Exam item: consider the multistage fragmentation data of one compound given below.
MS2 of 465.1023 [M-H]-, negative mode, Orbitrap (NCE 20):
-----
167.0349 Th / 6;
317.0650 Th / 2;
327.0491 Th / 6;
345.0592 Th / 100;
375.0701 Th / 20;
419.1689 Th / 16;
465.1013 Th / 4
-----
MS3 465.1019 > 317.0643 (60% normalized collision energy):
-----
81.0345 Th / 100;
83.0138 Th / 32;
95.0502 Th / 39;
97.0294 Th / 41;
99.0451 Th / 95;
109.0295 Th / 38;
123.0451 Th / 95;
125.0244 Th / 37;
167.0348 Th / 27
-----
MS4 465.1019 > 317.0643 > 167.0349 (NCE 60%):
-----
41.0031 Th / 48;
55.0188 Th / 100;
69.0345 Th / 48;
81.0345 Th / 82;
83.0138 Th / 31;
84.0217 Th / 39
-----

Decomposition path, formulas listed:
C21H21O12- -(C5H8O5)-> C16H13O7- -(C8H6O3)-> C8H7O4-
- Elemental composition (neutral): C21H22O12
- Any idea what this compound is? Ulmoside A
- Canonical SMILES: c1cc(O)c(O)cc1C1Oc2cc(O)c(C3OC(CO)C(O)C(O)C3O)c(O)c2C(=O)C1O
